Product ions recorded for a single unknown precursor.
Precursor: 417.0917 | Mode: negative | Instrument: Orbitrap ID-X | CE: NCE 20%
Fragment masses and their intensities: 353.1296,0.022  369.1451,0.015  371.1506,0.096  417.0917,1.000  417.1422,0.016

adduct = [M-H]-
neutral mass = 418.0997
precursor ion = C18H20F3N2O2S2-
formula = C18H21F3N2O2S2
rdbe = 8
groups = tertiary amine; sulfonamide; benzene ring; piperidine; thiophene; trifluoromethyl
smiles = O=S(=O)(NCCN1CCC(c2cccs2)CC1)c1ccc(C(F)(F)F)cc1
